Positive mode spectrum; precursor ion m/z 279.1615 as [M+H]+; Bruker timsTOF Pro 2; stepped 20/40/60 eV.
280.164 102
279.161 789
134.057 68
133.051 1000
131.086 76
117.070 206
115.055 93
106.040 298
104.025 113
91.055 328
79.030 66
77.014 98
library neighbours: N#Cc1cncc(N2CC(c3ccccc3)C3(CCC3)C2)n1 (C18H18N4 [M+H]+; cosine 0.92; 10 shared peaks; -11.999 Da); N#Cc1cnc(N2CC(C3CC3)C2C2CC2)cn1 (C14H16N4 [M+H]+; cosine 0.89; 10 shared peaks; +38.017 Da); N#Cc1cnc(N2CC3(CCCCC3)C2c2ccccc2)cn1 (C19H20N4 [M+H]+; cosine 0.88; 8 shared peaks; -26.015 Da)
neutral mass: 278.1531
formula: C17H18N4
groups: nitrile, benzene ring, piperidine
smiles: CC1CC(c2ccccc2)CCN1c1cnc(C#N)cn1
